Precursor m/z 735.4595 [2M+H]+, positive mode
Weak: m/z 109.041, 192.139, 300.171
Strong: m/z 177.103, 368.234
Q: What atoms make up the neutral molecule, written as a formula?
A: C22H29N3O2
Q: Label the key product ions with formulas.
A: 368.234 C22H30N3O2+; 177.103 C10H13N2O+; 109.041 C5H5N2O+
Q: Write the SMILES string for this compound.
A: Cc1c(C(=O)N2CCC(COc3ccccc3)CC2)cnn1C1CCCC1
Q: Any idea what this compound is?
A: 1-(1-cyclopentyl-5-methyl-1H-pyrazole-4-carbonyl)-4-(phenoxymethyl)piperidine
Q: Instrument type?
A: Bruker timsTOF Pro 2
Q: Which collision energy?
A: stepped 20/40/60 eV
Q: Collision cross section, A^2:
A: 285.9
